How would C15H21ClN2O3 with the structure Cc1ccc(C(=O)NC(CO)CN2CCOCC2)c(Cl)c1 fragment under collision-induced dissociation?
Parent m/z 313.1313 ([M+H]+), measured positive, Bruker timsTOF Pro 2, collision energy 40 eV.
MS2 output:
strong (>30%): 152.027 [C8H7ClN+] 153.011 [C8H6ClO+] 226.064 [C11H13ClNO2+]
medium (5-30%): 100.076 [C5H10NO+] 125.016 [C7H6Cl+] 154.020
weak (<5%): 178.043 [C10H9ClN+] 180.058 [C10H11ClN+]
